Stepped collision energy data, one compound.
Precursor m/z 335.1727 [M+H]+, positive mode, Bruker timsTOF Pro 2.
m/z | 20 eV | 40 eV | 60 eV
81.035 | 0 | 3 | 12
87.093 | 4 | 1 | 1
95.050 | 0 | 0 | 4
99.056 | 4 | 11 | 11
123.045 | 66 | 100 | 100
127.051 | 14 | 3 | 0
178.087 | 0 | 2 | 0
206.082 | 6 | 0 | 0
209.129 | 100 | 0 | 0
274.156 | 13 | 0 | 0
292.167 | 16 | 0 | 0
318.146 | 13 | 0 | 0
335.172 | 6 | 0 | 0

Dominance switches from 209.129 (C11H17N2O2+) to 123.045 (C7H7O2+) across the collision energy range.
{"fragments": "318.146 C16H20N3O4+; 292.167 C15H22N3O3+; 274.156 C15H20N3O2+; 209.129 C11H17N2O2+; 127.051 C5H7N2O2+; 123.045 C7H7O2+; 99.056 C4H7N2O+; 81.035 C5H5O+", "formula": "C16H22N4O4", "smiles": "C1CN(C(=O)C2(NC(N)=O)CC2)CCN1C(=O)c1cc(C)oc1C", "name": "{1-[4-(2,5-dimethylfuran-3-carbonyl)piperazine-1-carbonyl]cyclopropyl}urea"}
